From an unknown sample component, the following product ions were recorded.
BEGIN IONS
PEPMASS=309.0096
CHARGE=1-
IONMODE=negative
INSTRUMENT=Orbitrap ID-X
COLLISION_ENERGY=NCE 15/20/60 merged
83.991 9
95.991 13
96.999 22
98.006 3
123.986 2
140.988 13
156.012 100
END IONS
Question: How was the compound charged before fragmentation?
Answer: [M-H]-
Question: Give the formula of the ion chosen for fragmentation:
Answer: C13H10ClN2O3S-
Question: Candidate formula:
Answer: C13H11ClN2O3S
Question: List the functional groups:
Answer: ester; methoxy; urea; benzene ring; thiophene; aryl chloride
Question: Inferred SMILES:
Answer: COC(=O)c1sccc1NC(=O)Nc1ccc(Cl)cc1
